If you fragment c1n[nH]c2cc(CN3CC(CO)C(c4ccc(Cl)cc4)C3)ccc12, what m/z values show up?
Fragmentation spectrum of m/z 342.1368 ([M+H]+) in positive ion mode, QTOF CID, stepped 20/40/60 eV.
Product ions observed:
#1 [131.0608, 100] <C8H7N2+>
#2 [342.1378, 24] <C19H21ClN3O+>
#3 [77.0385, 11] <C6H5+>
#4 [212.0832, 8] <C11H15ClNO+>
#5 [103.0546, 4] <C8H7+>
#6 [104.0504, 4]
CCS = 187.0
